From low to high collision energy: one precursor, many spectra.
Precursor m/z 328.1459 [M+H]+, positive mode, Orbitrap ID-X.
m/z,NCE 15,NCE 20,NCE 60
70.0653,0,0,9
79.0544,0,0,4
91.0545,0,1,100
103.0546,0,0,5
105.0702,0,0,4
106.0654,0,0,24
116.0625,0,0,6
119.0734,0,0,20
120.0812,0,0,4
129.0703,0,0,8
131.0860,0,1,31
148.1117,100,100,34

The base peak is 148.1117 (C10H14N+) when the collision energy is low and 91.0545 (C7H7+) when it is high.
Q: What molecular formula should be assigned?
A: C18H18FN3O2
Q: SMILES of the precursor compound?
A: C(=O)(Nc1ccc(F)c(C(N)=O)c1)NC1(Cc2ccccc2)CC1
